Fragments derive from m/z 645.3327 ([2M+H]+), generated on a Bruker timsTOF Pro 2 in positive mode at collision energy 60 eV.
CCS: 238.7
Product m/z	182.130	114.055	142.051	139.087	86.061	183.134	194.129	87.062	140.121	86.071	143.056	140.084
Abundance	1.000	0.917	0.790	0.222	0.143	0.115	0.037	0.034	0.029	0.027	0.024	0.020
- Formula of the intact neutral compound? C15H22N4O4
- Calculated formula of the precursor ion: C30H45N8O8+
- Fragment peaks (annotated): 194.129 C10H16N3O+, 182.130 C9H16N3O+, 142.051 C6H8NO3+, 139.087 C7H11N2O+, 114.055 C5H8NO2+, 86.061 C4H8NO+
- Give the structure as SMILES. Cc1nnc(C2CCCN(C(=O)CN3CCOCC3=O)C2C)o1
